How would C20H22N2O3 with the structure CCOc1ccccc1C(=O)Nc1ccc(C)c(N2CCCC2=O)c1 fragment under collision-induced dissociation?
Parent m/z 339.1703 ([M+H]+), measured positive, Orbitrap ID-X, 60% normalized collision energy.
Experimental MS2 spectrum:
55.0176 6 C3H3O+
91.0538 11 C7H7+
93.0695 24 C7H9+
103.0538 17 C8H7+
121.0280 75 C7H5O2+
121.0644 100 C8H9O+
131.0488 26 C9H7O+
149.0593 11 C9H9O2+
